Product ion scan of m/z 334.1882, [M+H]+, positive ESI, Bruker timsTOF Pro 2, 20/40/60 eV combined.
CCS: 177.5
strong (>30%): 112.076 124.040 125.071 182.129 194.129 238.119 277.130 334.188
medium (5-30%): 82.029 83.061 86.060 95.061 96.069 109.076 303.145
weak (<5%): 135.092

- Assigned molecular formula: C16H23N5O3
- Which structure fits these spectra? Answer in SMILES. c1cc(C2C(CNC(=O)c3c(C)noc3C)OCCN2C)n(C)n1
